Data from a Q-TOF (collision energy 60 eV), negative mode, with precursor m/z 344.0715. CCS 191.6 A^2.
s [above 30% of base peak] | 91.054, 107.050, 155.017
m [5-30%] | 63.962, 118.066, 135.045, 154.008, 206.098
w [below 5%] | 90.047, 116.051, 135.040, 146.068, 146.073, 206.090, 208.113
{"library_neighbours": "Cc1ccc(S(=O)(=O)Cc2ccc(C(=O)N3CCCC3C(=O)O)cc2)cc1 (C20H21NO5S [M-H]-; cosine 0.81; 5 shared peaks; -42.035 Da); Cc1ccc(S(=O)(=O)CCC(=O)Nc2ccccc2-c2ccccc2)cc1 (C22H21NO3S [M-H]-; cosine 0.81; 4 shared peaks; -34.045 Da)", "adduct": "[M-H]-", "candidate_formulas": "C16H15N3O4S (+1.3 ppm), C10H18Cl2F5N3 (-2.9 ppm), C19H11F4NO (+3.2 ppm), C12H21ClFNO5S (-7.3 ppm), C19H17ClFNS (+9.7 ppm); 89 CHNOPSFCl formulas within 10 ppm", "formula": "C16H15N3O4S", "fragments": "155.017 C7H7O2S-, 146.073 C8H8N3-, 135.045 C8H7O2-, 107.050 C7H7O-, 91.054 C7H7-, 90.047 C7H6-, 63.962 O2S-", "smiles": "Cc1cc(S(=O)(=O)Nc2ccc3c(C)n[nH]c3c2)ccc1C(=O)O"}
